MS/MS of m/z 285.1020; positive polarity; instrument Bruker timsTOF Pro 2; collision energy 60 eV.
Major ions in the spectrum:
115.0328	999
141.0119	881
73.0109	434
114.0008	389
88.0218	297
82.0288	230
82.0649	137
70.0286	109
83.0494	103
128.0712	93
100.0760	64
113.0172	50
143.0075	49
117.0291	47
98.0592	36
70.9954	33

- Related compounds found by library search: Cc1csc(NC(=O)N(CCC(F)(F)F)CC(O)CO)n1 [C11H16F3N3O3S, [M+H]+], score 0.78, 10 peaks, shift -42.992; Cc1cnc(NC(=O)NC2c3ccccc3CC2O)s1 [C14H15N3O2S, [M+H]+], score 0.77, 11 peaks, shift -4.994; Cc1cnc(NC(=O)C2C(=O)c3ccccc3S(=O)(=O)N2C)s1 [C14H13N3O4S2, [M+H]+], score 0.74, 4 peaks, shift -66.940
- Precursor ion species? [M+H]+
- Assigned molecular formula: C11H16N4O3S
- Unsaturation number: 6
- Elucidated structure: Cc1csc(NC(=O)NCC2CCC(C(N)=O)O2)n1
